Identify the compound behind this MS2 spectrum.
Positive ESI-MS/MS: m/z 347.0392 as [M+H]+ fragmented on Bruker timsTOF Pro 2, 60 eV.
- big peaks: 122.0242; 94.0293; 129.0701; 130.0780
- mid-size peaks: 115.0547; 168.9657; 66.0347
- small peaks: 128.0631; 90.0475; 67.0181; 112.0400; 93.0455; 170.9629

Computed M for [M+H]+: 347.0392 - 1.0073 = 346.0319
The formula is C16H15BrN2O2 (+0.7 ppm, RDBE 10).
Sub-formulas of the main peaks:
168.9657 C7H6Br+, loss of C9H10N2O2
130.0780 C10H10+, loss of C6H6BrN2O2
129.0701 C10H9+, loss of C6H7BrN2O2
122.0242 C6H4NO2+, loss of C10H12BrN
115.0547 C9H7+, loss of C7H9BrN2O2
94.0293 C5H4NO+, loss of C11H12BrNO
66.0347 C4H4N+, loss of C12H12BrNO2
The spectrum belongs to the C16H15BrN2O2 compound O=C(c1cccnc1O)N1CC(Cc2ccc(Br)cc2)C1.
